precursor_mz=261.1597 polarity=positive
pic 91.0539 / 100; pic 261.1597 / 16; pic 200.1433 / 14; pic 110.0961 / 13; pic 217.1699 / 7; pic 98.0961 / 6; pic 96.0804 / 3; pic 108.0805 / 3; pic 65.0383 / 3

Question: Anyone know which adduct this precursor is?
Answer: [M+H]+
Question: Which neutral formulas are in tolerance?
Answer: C15H20N2O2 (-0.2 ppm), C8H20N8S (-2.8 ppm), C10H20F4N2O (+4.8 ppm); 5 CHNOPSFCl formulas within 5 ppm
Question: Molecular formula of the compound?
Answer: C15H20N2O2
Question: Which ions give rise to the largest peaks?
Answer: 217.1699 C14H21N2+; 200.1433 C14H18N+; 110.0961 C7H12N+; 98.0961 C6H12N+; 91.0539 C7H7+
Question: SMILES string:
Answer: CC1CN(C(=O)OCc2ccccc2)C12CCNC2
Question: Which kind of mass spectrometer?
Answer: Orbitrap ID-X
Question: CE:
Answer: stepped or merged NCE 20/30/60
